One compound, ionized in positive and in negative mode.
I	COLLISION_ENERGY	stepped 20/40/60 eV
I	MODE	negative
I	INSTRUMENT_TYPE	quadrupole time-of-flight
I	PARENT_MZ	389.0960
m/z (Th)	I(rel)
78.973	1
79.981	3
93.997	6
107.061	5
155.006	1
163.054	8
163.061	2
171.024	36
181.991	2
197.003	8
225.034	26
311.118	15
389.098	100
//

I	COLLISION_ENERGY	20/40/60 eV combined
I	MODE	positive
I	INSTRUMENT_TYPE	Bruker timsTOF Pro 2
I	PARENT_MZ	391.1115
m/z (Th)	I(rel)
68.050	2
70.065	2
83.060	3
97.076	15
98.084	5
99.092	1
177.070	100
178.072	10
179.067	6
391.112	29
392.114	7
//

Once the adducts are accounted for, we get 390.1033 from 389.0960 as [M-H]-; 390.1042 from 391.1115 as [M+H]+.
{"formula": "C14H22N4O5S2", "fragments": "from the [M-H]- precursor, 311.118 C13H19N4O3S-; 225.034 C9H9N2O3S-; 197.003 C7H5N2O3S-; 163.054 C5H11N2O2S-; 93.997 CH4NO2S-", "smiles": "CS(=O)(=O)N1CCN(CCC(=O)Nc2cccc(S(N)(=O)=O)c2)CC1"}
